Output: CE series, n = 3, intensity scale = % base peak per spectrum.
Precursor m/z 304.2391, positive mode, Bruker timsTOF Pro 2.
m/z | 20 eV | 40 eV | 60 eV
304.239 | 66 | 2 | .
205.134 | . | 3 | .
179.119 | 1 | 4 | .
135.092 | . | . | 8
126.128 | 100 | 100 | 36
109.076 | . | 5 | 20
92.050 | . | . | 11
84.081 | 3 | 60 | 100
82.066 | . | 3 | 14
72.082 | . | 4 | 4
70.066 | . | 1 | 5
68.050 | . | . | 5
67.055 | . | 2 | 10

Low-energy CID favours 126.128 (C8H16N+), whereas high-energy CID favours 84.081 (C5H10N+).
adduct: [M+H]+
formula: C18H29N3O
smiles: CCCC(=O)Nc1cccc(NC2CCN(C(C)C)CC2)c1
